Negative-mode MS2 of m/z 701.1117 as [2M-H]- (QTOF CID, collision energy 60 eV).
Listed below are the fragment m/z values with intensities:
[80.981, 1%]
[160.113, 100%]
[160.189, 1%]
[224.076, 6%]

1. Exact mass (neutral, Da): 351.0599
2. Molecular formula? C16H17NO4S2
3. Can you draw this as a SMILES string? O=C(O)c1csc(S(=O)(=O)N(CC2CCC2)c2ccccc2)c1
